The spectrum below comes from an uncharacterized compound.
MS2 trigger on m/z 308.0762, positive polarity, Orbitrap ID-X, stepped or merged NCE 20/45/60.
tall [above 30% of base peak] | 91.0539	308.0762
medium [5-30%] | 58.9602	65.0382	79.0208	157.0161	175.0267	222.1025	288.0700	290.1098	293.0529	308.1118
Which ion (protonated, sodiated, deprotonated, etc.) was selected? [M+H]+
Which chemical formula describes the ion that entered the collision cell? C15H13ClF2N3+
What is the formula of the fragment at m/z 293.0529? C14H10ClF2N3+
What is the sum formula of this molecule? C15H12ClF2N3
Predicted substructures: benzene ring; pyrazole; pyrimidine
Structure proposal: Cc1ccc(-c2cc3nc(C)cc(C(F)(F)Cl)n3n2)cc1
